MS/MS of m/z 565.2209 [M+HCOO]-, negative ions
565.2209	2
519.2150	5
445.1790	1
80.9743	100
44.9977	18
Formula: C28H37ClO7
Smiles: C(C)C(=O)OCC(=O)C1(OC(=O)CC)C(C)CC2C3CCC4=CC(=O)C=CC4(C)C3(Cl)C(O)CC21C
Name: Beclomethasone dipropionate
Instrument: Orbitrap ID-X
Collision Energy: NCE 15%
